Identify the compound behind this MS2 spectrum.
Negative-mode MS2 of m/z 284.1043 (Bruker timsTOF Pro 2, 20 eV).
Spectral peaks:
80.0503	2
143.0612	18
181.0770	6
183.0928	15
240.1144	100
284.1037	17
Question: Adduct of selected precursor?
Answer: [M-H]-
Question: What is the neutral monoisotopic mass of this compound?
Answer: 285.1113
Question: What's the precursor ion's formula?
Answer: C15H14N3O3-
Question: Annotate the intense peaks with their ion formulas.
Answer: 240.1144 C14H14N3O-, 143.0612 C9H7N2-
Question: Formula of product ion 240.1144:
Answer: C14H14N3O-
Question: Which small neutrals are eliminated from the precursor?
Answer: CO2 (carbon dioxide) to 240.1144
Question: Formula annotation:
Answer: C15H15N3O3
Question: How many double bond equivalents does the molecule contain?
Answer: 10
Question: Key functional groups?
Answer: carboxylic acid; amide; benzene ring; pyrazole
Question: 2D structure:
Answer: O=C(O)CN(C(=O)c1cc(-c2ccccc2)[nH]n1)C1CC1
Question: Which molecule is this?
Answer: 2-[N-cyclopropyl-1-(5-phenyl-1H-pyrazol-3-yl)formamido]acetic acid
